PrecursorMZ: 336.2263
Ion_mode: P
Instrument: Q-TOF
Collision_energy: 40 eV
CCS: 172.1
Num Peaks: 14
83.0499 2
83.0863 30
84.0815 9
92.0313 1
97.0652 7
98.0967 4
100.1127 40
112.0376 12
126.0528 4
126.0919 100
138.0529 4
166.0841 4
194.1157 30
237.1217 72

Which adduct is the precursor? [M+H]+
If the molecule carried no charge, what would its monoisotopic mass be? 335.2184
Best-fit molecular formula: C16H28F3N3O
Identify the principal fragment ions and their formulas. 237.1217 C10H16F3N2O+; 194.1157 C9H15F3N+; 126.0919 C7H12NO+; 100.1127 C6H14N+; 83.0863 C6H11+
What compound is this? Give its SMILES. CC1CCN(C(=O)NCCC2CCN(CC(F)(F)F)CC2)CC1
Title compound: 4-methyl-N-{2-[1-(2,2,2-trifluoroethyl)piperidin-4-yl]ethyl}piperidine-1-carboxamide
